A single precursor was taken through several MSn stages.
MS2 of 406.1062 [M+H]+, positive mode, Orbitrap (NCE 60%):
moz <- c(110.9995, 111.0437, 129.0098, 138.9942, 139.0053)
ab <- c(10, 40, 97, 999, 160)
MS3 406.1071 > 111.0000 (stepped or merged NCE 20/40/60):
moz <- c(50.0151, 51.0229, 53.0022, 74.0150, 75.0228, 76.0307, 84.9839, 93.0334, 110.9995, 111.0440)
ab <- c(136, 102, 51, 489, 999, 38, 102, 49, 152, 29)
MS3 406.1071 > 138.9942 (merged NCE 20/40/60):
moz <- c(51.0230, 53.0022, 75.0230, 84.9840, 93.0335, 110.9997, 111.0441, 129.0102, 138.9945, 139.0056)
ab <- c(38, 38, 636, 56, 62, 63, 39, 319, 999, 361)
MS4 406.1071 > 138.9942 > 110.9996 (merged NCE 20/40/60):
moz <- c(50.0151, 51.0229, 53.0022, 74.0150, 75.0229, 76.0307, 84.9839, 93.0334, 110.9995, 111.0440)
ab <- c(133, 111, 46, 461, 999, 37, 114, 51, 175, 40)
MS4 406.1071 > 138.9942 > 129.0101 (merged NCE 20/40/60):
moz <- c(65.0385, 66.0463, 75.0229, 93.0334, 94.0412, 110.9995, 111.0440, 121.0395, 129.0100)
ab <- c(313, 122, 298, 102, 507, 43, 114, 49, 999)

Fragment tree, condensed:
C21H17ClN5O2+ -(C15H13N5O2)-> C6H4Cl+
C21H17ClN5O2+ -(C14H13N5O)-> C7H4ClO+ -(CO)-> C6H4Cl+
What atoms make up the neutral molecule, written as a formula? C21H16ClN5O2. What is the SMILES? COCCn1c(NC(=O)c2ccccc2Cl)c(C#N)c2nc3ccccc3nc21.
